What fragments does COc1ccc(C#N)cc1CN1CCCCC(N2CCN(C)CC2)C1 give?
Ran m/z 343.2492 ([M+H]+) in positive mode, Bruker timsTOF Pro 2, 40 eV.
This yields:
116.050=21[C8H6N+] 118.065=6[C8H8N+] 146.060=100[C9H8NO+] 243.150=26[C15H19N2O+]
Ion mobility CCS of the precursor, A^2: 180.7
